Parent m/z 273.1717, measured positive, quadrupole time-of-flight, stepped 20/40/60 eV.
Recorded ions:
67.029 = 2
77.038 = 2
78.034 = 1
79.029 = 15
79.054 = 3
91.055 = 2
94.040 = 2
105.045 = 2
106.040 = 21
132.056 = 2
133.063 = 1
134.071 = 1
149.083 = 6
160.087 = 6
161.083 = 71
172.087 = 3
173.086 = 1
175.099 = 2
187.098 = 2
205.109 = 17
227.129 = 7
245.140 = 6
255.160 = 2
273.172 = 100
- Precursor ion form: [M+H]+
- Chemical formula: C15H20N4O
- Structure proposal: CCc1nc(C#N)cc(N2CCC(O)CC23CCC3)n1
